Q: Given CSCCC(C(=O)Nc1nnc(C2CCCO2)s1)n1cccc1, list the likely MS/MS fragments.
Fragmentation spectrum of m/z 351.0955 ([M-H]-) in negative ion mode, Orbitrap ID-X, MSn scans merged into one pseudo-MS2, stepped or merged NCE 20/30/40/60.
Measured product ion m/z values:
peaks <- data.frame(masses = c(46.9958, 57.9754, 68.0139, 107.0247, 138.9967, 170.0386, 174.0665, 222.0696),
  heights = c(82, 76, 91, 100, 45, 52, 58, 58),
  annotation = c("CH3S-", NA, NA, NA, "C5H3N2OS-", "C6H8N3OS-", NA, "C10H12N3OS-"))
